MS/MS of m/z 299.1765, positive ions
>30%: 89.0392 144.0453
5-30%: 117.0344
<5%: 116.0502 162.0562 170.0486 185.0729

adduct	[M+H]+
formula	C18H22N2O2
fragments	144.0453 C9H6NO+
groups	amide; benzene ring; pyridine
smiles	CC1CCCCC1N(C)C(=O)c1cc2ccccc2c(=O)[nH]1
instrument	Bruker timsTOF Pro 2
collision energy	60 eV
